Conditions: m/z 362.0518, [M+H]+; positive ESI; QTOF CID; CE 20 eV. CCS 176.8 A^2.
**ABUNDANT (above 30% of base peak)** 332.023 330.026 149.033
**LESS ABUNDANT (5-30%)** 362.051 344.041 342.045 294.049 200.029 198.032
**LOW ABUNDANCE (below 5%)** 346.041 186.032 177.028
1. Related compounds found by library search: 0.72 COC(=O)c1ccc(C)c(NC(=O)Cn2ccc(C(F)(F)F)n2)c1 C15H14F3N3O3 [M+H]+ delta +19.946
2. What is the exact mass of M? 361.0441
3. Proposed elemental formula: C14H11ClF3N3O3
4. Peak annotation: 342.045 C14H11ClF2N3O3+, 330.026 C13H8ClF3N3O2+, 294.049 C13H7F3N3O2+, 198.032 C9H9ClNO2+, 149.033 C5H4F3N2+
5. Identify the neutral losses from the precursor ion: FH (hydrogen fluoride) to 342.045, CH4O (methanol) to 330.026
6. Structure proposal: COC(=O)c1ccc(Cl)c(NC(=O)Cn2ccc(C(F)(F)F)n2)c1
